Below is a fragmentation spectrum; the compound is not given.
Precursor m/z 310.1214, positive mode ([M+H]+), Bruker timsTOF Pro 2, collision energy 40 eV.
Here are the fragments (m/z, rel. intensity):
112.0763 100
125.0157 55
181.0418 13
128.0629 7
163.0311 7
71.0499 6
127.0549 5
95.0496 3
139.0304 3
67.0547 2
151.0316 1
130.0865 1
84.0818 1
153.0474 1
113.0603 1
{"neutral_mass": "309.1132", "precursor_ion": "C16H21ClNO3+", "fragments": "181.0418 C10H10ClO+, 163.0311 C10H8Cl+, 128.0629 C10H8+, 125.0157 C7H6Cl+, 112.0763 C6H10NO+", "diagnostic_ions": "125.0157 = chlorobenzyl", "formula": "C16H20ClNO3", "rdbe": "7", "groups": "carboxylic acid; amide; benzene ring; aryl chloride", "smiles": "C1(CC(=O)O)CC(NC(=O)CCCc2ccc(Cl)cc2)C1"}
